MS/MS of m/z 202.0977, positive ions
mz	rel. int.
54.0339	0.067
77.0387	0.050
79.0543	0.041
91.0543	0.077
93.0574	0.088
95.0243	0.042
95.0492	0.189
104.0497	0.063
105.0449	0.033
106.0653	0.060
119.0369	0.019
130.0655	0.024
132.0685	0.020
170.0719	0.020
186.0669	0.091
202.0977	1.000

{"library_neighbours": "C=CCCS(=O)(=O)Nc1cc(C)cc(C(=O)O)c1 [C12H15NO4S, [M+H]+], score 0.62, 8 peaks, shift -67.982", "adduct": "[M]+", "formula": "C11H12N3O+", "fragments": "186.0669 C10H8N3O+, 95.0243 C4H3N2O+, 79.0543 C6H7+, 77.0387 C6H5+", "class": "Diazines / Pyridazines and derivatives", "groups": "methoxy, benzene ring", "smiles": "c1ccccc1-[n+]1ncc(N)cc1OC", "name": "amezinium", "instrument": "Orbitrap ID-X", "collision_energy": "NCE 20/60 merged"}
